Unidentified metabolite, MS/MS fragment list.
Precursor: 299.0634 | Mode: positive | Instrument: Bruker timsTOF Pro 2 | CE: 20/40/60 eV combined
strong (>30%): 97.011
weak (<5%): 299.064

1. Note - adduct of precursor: [M+H]+
2. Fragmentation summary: 97.011 C5H5S+
3. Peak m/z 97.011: C5H5S+
4. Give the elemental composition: C11H14N4O2S2
5. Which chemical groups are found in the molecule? sulfonamide, thiophene
6. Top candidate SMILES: O=S(=O)(NCc1cn(Cc2cccs2)nn1)C1CC1
7. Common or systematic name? N-({1-[(thiophen-2-yl)methyl]-1H-1,2,3-triazol-4-yl}methyl)cyclopropanesulfonamide
